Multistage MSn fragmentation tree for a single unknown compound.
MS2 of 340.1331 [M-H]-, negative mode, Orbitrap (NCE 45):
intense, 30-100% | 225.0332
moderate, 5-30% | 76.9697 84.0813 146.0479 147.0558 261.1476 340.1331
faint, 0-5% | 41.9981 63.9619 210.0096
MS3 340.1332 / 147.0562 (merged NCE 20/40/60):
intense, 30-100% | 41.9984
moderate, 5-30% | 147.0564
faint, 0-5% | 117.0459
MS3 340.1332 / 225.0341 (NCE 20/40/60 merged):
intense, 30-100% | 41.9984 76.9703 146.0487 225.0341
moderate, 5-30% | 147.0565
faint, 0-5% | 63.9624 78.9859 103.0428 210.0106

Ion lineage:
C15H22N3O4S-, minus C7H15NO3S gives C8H7N2O-
C15H22N3O4S-, minus C6H13NO gives C9H9N2O3S-
Q: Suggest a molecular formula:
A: C15H23N3O4S
Q: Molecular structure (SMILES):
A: CC1CN(C(=O)NCc2cccc(NS(C)(=O)=O)c2)CCCO1
